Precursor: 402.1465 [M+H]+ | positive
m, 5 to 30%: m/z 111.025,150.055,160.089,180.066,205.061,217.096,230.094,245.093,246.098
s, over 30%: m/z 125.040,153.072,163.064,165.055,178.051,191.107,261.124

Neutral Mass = 401.1387
Candidate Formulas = C13H20FN9O3S (-0.4 ppm), C21H24FN3S2 (-0.9 ppm), C20H20FN3O5 (+1.3 ppm), C16H24F4NO4P (+3.3 ppm), C9H21F5N7O3P (+7.1 ppm); 137 CHNOPSFCl formulas within 10 ppm
Formula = C20H20FN3O5
Smiles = CCC(Oc1ccc(F)cc1)C(=O)Nc1nonc1-c1ccc(OC)c(OC)c1
Instrument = Bruker timsTOF Pro 2
Collision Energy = 40 eV
Ccs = 192.1
